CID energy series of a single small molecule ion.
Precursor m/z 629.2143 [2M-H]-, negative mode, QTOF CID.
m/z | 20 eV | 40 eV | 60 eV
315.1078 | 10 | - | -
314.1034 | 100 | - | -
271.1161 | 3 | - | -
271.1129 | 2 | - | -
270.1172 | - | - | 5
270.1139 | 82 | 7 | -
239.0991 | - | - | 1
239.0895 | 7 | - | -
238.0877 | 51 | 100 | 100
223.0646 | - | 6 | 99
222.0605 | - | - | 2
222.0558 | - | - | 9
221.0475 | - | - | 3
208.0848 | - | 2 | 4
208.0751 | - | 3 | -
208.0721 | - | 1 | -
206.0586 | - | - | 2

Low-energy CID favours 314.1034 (C17H16NO5-), whereas high-energy CID favours 238.0877 (C15H12NO2-).
Which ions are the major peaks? 314.1034 C17H16NO5-, 270.1139 C16H16NO3-, 238.0877 C15H12NO2-, 223.0646 C14H9NO2-
Candidate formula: C17H17NO5
Record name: 2-[3-(2,4-dimethoxybenzamido)phenyl]acetic acid
Enter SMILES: c1cc(CC(=O)O)cc(NC(=O)c2ccc(OC)cc2OC)c1
